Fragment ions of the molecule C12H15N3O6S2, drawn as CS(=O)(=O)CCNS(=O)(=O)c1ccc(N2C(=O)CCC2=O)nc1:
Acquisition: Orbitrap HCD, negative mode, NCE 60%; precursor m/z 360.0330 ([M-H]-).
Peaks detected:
mz,intensity
93.0010,100
78.9854,100
63.9619,94
134.0354,17
44.9977,17
79.9568,12
190.0616,11
77.9776,11
98.0243,6
41.9981,5
254.0235,4
174.0428,4
